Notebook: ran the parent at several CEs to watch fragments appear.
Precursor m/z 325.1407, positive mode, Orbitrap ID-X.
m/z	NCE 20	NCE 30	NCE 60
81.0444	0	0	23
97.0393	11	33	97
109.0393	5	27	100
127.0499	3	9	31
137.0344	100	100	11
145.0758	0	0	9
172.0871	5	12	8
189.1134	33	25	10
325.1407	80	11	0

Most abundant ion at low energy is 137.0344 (C6H5N2O2+); at high energy it is 109.0393 (C5H5N2O+).
Precursor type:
[M+H]+
Give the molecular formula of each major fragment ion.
189.1134 C10H13N4+, 172.0871 C10H10N3+, 137.0344 C6H5N2O2+, 109.0393 C5H5N2O+, 97.0393 C4H5N2O+, 81.0444 C4H5N2+
Which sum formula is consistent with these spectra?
C16H16N6O2
SMILES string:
Cn1nccc1-c1cncc(CNC(=O)Cn2ncccc2=O)c1
